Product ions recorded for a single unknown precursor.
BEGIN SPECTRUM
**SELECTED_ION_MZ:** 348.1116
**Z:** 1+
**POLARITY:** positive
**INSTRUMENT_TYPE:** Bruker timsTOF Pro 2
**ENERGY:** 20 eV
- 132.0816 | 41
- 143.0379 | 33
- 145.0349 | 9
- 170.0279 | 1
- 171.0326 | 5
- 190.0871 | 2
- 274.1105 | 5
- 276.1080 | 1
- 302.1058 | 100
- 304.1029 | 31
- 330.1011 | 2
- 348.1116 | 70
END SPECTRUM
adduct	[M+H]+
neutral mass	347.1037
precursor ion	C17H19ClN3O3+
fragments	302.1058 C16H17ClN3O+, 274.1105 C15H17ClN3+, 171.0326 C7H8ClN2O+, 143.0379 C6H8ClN2+, 132.0816 C9H10N+
neutral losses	CH2O2 (formic acid (or H2O + CO)) to 302.1058
formula	C17H18ClN3O3
rdbe	10
groups	carboxylic acid; amide; benzene ring; pyrazole; aryl chloride
smiles	Cc1nn(CC(=O)N2CCc3ccccc3C2C(=O)O)c(C)c1Cl
name	2-[2-(4-chloro-3,5-dimethyl-1H-pyrazol-1-yl)acetyl]-1,2,3,4-tetrahydroisoquinoline-1-carboxylic acid
